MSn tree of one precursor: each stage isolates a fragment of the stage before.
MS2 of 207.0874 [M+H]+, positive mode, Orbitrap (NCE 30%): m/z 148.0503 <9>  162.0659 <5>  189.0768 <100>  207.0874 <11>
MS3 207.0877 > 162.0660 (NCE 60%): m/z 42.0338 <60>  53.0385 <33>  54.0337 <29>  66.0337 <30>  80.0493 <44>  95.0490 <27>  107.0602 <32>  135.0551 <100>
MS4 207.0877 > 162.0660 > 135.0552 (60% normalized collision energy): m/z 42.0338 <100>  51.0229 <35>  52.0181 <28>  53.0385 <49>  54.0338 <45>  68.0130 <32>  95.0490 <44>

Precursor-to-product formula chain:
C9H11N4O2+ -(CH3NO)-> C8H8N3O+ -(CHN)-> C7H7N2O+
{"formula": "C9H10N4O2", "smiles": "Cn1cc(-c2nn(C)cc2C(=O)O)cn1"}
